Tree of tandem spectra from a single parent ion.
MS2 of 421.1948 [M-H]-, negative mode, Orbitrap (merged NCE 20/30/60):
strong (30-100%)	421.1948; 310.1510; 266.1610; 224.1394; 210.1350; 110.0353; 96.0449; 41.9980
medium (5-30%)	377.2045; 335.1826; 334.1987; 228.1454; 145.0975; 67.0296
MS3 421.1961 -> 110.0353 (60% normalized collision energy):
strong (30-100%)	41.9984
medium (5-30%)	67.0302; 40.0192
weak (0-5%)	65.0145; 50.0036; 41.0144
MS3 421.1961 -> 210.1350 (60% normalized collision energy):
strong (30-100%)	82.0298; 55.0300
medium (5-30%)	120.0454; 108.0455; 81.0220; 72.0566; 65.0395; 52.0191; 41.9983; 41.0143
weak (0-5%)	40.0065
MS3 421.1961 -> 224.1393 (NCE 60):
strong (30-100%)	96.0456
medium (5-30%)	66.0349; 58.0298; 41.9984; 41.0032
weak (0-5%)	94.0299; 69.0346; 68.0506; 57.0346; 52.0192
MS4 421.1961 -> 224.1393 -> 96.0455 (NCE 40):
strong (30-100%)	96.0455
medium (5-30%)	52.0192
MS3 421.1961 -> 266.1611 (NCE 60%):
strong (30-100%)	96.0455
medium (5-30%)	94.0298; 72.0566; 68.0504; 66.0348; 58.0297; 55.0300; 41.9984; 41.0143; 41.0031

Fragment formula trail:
C17H25N8O5- -(C13H21N5O4)-> C4H4N3O-
C17H25N8O5- -(C6H7N5O3)-> C11H18N3O2- -(C6H12N2O)-> C5H6NO-
C17H25N8O5- -(C5H5N3O3)-> C12H20N5O2-
Q: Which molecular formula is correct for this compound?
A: C17H26N8O5
Q: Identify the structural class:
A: Carboxylic acids and derivatives
Q: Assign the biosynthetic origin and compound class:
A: Carbohydrates; Nucleosides; Pyrimidine nucleos(t)ides
Q: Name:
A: Blasticidin S
Q: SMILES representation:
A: CN(CCC(N)CC(=O)NC1C=CC(n2ccc(N)nc2=O)OC1C(=O)O)C(=N)N
Q: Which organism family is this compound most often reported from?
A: Streptomycetaceae
